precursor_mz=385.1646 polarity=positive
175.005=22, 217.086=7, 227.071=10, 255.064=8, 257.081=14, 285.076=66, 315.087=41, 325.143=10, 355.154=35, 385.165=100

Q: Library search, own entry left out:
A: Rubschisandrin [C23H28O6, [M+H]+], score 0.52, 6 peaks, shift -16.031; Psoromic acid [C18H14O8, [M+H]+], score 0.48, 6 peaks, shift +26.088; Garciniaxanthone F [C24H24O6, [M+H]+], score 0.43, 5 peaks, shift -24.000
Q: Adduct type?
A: [M+H]+
Q: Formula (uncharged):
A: C22H24O6
Q: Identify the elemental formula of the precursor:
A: C22H25O6+
Q: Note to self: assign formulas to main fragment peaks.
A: 355.154 C21H23O5+, 315.087 C17H15O6+, 285.076 C16H13O5+, 257.081 C15H13O4+, 227.071 C14H11O3+
Q: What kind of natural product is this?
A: Shikimates and Phenylpropanoids / Lignans
Q: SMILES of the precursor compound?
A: COc1c2c(cc3c1-c1c(cc4c(c1OC)OCO4)CC(C)C(C)C3)OCO2
Q: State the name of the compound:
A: Schizandrin C
Q: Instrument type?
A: Orbitrap ID-X
Q: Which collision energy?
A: NCE 20
